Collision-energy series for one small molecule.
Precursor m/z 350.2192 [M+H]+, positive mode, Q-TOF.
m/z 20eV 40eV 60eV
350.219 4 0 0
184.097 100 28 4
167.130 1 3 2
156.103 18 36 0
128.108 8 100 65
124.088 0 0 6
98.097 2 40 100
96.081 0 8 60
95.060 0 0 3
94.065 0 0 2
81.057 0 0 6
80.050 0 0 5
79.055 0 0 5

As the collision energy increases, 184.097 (C9H14NO3+) gives way to 98.097 (C6H12N+) as the dominant ion.
FRAGMENTS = 184.097 C9H14NO3+, 156.103 C8H14NO2+, 128.108 C7H14NO+, 98.097 C6H12N+, 96.081 C6H10N+
FORMULA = C17H27N5O3
SMILES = C1CCCN(CC(=O)N2CCN(c3cnn(C)c3)CC2)C(=O)C1OC
